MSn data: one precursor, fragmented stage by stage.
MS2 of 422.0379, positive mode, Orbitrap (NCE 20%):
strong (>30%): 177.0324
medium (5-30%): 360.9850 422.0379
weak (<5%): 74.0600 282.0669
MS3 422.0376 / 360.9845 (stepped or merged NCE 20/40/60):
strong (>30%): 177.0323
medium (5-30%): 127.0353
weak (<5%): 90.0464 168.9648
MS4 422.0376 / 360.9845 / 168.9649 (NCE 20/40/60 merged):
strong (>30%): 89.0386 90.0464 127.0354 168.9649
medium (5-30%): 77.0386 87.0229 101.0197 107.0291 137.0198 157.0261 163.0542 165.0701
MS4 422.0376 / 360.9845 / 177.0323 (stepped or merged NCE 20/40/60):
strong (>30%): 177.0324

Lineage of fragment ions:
C17H17BrF4NO2+, minus C2H7NO gives C15H10BrF4O+, minus C8H4F4O gives C7H6Br+
C17H17BrF4NO2+, minus C2H7NO gives C15H10BrF4O+, minus C7H5BrO gives C8H5F4+
{"adduct": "[M+H]+", "formula": "C17H16BrF4NO2", "name": "USP25/28 inhibitor AZ1", "smiles": "OCCNCc1cc(Br)ccc1OCc1ccc(F)c(C(F)(F)F)c1"}
